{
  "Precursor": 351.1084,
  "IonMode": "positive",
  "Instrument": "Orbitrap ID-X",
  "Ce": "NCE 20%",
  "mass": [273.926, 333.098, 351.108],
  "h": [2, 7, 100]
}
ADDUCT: [M+H]+
NEUTRAL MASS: 350.1015
PRECURSOR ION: C18H15N4O4+
FRAGMENTS: 333.098 C18H13N4O3+
NEUTRAL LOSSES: H2O (water) to 333.098
FORMULA: C18H14N4O4
SMILES: O=C(O)c1ccc(Nc2nccc(Nc3cccc(C(=O)O)c3)n2)cc1
